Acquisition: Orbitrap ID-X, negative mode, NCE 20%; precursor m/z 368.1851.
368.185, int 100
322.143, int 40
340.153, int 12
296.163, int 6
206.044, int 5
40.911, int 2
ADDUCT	[M-H]-
NEUTRAL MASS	369.1940
CANDIDATE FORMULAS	C23H28FNS (-0.7 ppm), C15H32FN3O2S2 (+1.0 ppm), C22H27NO4 (-4.4 ppm); 24 CHNOPSFCl formulas within 5 ppm
FORMULA	C22H27NO4
NEUTRAL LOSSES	C2H4 (ethylene) to 340.153, C2H6O (ethanol) to 322.143
SMILES	CCOC(=O)c1cc(NC(=O)C(C)c2ccc(CC(C)C)cc2)ccc1O
